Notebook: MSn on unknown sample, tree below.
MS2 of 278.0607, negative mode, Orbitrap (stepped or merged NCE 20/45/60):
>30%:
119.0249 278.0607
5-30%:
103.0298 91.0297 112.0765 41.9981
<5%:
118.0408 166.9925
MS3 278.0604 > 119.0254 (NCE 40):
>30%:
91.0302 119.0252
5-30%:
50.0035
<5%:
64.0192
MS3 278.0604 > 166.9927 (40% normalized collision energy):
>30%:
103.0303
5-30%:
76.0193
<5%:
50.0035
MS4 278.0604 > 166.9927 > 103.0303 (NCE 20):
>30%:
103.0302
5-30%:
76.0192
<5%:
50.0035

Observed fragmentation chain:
C12H12N3O3S- -(C6H9NO)-> C6H3N2O2S- -(O2S)-> C6H3N2-
- Adduct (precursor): [M-H]-
- Elemental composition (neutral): C12H13N3O3S
- Connectivity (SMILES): N#Cc1cncc(S(=O)(=O)NC(=O)C2CCCC2)c1
